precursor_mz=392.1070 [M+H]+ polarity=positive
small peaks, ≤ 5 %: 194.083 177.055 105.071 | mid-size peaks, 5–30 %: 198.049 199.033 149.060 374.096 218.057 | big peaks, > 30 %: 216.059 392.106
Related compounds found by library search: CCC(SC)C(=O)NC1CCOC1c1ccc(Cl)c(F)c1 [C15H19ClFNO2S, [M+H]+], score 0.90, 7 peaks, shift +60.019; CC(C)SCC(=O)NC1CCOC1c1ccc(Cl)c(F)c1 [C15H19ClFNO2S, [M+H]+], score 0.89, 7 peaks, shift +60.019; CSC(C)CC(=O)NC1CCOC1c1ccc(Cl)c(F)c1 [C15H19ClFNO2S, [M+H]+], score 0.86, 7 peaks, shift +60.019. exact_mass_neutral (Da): 391.0987. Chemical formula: C20H19ClFNO4. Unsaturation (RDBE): 11. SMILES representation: O=C(CCc1ccc(C(=O)O)cc1)NC1CCOC1c1ccc(Cl)c(F)c1. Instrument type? Bruker timsTOF Pro 2. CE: 20 eV.
